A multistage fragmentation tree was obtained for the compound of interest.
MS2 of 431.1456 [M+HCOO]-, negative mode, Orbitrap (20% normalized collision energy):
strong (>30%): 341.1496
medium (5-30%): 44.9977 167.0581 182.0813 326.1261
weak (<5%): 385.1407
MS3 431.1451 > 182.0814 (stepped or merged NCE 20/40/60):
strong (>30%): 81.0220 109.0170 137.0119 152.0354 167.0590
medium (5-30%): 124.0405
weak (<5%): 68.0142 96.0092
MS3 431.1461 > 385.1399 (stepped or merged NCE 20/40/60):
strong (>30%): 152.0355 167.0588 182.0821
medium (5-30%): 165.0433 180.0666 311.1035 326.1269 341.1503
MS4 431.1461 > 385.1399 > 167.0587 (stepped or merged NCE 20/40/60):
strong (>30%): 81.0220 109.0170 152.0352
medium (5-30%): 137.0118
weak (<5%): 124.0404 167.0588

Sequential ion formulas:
C21H23N2O8- -(C12H11NO5)-> C9H12NO3-
C21H23N2O8- -(CH2O2)-> C20H21N2O6- -(C12H12NO3)-> C8H9NO3-
Question: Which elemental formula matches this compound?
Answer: C20H22N2O6
Question: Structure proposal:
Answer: COc1cc(N2CC(CNC(=O)c3ccccc3)OC2=O)cc(OC)c1OC
